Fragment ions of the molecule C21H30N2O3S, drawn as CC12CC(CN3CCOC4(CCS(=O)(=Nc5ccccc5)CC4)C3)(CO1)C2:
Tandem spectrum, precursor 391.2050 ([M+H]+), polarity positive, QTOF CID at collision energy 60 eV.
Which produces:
65.039 ... 12 C5H5+
77.039 ... 9 C6H5+
79.054 ... 9 C6H7+
81.070 ... 9 C6H9+
92.050 ... 100 C6H6N+
95.049 ... 12 C6H7O+
96.081 ... 8 C6H10N+
108.045 ... 7 C6H6NO+
111.081 ... 20 C7H11O+
140.107 ... 8 C8H14NO+
152.107 ... 10 C9H14NO+
282.153 ... 13 C15H24NO2S+
Collision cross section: 197.8
